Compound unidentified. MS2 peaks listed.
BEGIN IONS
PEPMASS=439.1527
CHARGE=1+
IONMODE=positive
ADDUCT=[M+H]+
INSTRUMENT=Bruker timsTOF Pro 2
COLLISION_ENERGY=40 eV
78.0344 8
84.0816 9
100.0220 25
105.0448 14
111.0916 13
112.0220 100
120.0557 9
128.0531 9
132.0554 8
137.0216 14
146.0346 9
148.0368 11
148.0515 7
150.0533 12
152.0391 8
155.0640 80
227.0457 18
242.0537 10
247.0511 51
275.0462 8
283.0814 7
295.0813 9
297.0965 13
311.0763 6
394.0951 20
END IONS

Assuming [M+H]+, what neutral mass results? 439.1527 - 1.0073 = 438.1454 Da.
Elemental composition C19H21F3N6OS (+1.0 ppm, RDBE 11), picked from 249 formulas within 10 ppm.
Key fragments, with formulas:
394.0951 C17H15F3N5OS+, loss of dimethylamine or ethylamine (C2H7N)
297.0965 C13H12F3N4O+, loss of C6H10N2S
247.0511 C10H10F3N2S+, loss of C9H12N4O
155.0640 C7H11N2S+, loss of C12H11F3N4O
150.0533 C6H7F3N+, loss of C13H15N5OS
112.0220 C5H6NS+, loss of C14H16F3N5O
100.0220 C4H6NS+, loss of C15H16F3N5O
Possible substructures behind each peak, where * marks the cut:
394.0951 *Cc1cnc(CN2CCC(c3nc(-c4ccccn4)no3)(C(F)(F)F)C2)s1
297.0965 *CN1CCC(c2nc(-c3ccccn3)no2)(C(F)(F)F)C1
247.0511 *Cc1cnc(CN2CCC(*)(C(F)(F)F)C2)s1
155.0640 *Cc1ncc(CN(C)C)s1
What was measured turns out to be CN(C)Cc1cnc(CN2CCC(c3nc(-c4ccccn4)no3)(C(F)(F)F)C2)s1, i.e. C19H21F3N6OS.
